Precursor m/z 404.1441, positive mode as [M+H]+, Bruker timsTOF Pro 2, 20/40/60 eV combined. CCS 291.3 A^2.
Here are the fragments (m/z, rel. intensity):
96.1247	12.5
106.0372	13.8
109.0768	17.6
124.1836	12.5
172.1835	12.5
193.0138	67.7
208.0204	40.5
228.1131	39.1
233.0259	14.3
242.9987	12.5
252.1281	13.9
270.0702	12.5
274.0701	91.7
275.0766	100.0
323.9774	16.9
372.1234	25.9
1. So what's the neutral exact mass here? 403.1366
2. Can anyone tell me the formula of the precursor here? C20H23FN3O3S+
3. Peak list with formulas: 274.0701 C15H13FNOS+
4. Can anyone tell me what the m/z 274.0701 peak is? C15H13FNOS+
5. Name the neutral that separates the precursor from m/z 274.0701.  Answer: C5H10N2O2
6. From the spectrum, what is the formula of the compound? C20H22FN3O3S
7. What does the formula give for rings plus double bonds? 11
8. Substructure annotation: amide, methoxy, benzene ring, piperidine, thiophene, aryl fluoride
9. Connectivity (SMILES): CCc1nc(C2CCCCN2C(=O)c2sc3cccc(F)c3c2COC)no1
